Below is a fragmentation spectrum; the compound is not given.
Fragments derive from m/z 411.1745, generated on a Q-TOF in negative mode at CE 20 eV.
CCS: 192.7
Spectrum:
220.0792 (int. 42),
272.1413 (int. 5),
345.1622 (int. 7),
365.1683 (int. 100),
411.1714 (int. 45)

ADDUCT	[M+HCOO]-
NEUTRAL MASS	366.1755
PRECURSOR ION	C20H25F2N2O5-
FORMULA	C19H24F2N2O3
RDBE	8
GROUPS	amide, benzene ring, piperidine, aryl fluoride
NAME	1-[4-(2,4-difluorophenyl)oxane-4-carbonyl]-N-methylpiperidine-4-carboxamide
SMILES	CNC(=O)C1CCN(C(=O)C2(c3ccc(F)cc3F)CCOCC2)CC1
